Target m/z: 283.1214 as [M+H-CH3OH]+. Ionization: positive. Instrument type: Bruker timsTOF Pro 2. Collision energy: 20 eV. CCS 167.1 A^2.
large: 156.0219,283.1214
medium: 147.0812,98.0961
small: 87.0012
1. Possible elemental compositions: C12H24ClFN2O4 (-1.7 ppm), C15H23ClN2O3 (+2.0 ppm), C13H22N4O3S (-2.9 ppm), C10H24Cl2N6O (+4.7 ppm), C13H27FO3S2 (+5.6 ppm); 39 CHNOPSFCl formulas within 10 ppm
2. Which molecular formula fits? C15H23ClN2O3
3. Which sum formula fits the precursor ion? C14H20ClN2O2+
4. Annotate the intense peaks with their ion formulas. 156.0219 C7H7ClNO+, 98.0961 C6H12N+
5. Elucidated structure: COc1ncc(CN2CC(C)(CO)C(C)(CO)C2)cc1Cl
